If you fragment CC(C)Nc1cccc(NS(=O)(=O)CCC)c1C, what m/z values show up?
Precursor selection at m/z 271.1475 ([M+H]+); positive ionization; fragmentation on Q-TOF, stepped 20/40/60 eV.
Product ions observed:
77.0393 (8%) C6H5+, 80.0502 (3%), 93.0578 (4%), 94.0654 (23%), 104.0498 (9%) C7H6N+, 105.0569 (5%) C7H7N+, 106.0654 (8%) C7H8N+, 121.0764 (81%) C7H9N2+, 122.0838 (37%) C7H10N2+, 163.1237 (2%) C10H15N2+, 229.1013 (100%) C10H17N2O2S+, 271.1479 (7%) C13H23N2O2S+
CCS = 165.6
